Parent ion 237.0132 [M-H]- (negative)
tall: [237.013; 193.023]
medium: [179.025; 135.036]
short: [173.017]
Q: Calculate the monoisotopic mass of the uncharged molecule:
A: 238.0212
Q: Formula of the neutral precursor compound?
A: C10H7FN2O2S
Q: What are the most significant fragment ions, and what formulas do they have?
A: 193.023 C9H6FN2S-
Q: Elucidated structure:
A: c1cc(C(=O)O)c(F)cc1Nc1nccs1
Q: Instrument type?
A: Orbitrap ID-X
Q: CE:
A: NCE 20
